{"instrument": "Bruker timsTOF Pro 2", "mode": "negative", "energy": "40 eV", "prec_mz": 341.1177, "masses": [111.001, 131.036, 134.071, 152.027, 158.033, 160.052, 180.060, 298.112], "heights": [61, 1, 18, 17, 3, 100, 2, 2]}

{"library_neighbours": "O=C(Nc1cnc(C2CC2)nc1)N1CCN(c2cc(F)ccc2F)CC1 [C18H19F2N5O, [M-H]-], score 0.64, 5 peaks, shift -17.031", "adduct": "[M-H]-", "candidate_formulas": "C18H19ClN4O (+0.7 ppm), C18H21F3OS (-4.5 ppm), C12H24Cl2N4O3 (+7.1 ppm), C13H21F3N2O3S (+7.2 ppm); 76 CHNOPSFCl formulas within 10 ppm", "formula": "C18H19ClN4O", "fragments": "160.052 C8H6N3O-, 152.027 C8H7ClN-, 134.071 C7H8N3-, 111.001 C6H4Cl-", "groups": "urea, benzene ring, pyrrolidine, aryl chloride", "smiles": "O=C(Nc1ccc(C2CC2)nn1)N1CCCC1c1ccc(Cl)cc1"}
